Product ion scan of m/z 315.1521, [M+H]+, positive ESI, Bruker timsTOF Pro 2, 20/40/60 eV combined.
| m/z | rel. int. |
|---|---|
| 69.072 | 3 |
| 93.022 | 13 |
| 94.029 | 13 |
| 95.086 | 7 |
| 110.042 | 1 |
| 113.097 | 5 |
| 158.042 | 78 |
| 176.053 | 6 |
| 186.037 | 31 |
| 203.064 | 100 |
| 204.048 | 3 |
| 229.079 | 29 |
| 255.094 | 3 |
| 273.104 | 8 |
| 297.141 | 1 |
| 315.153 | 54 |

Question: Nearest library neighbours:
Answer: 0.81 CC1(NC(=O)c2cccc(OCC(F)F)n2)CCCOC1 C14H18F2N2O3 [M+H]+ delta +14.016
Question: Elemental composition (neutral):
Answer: C15H20F2N2O3
Question: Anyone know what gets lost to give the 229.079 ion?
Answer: C5H10O
Question: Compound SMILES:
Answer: CC1CC(NC(=O)c2cccc(OCC(F)F)n2)CC(C)O1
